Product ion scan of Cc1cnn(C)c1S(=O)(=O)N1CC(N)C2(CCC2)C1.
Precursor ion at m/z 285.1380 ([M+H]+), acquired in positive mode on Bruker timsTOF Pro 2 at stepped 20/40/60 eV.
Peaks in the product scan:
major (over 30%):
97.076 [C5H9N2+] 111.056 159.023 [C5H7N2O2S+] 268.112 [C12H18N3O2S+]
moderate (5 to 30%):
79.055 [C6H7+] 80.050 [C5H6N+] 81.070 [C6H9+] 83.061 [C4H7N2+] 95.061 [C5H7N2+] 108.081 [C7H10N+] 109.089 [C7H11N+] 110.097 [C7H12N+] 161.038 [C5H9N2O2S+] 176.049 [C5H10N3O2S+] 188.049 [C6H10N3O2S+] 189.070 [C7H13N2O2S+] 285.138 [C12H21N4O2S+]
minor (up to 5%):
77.039 [C6H5+] 93.070 [C7H9+] 204.150
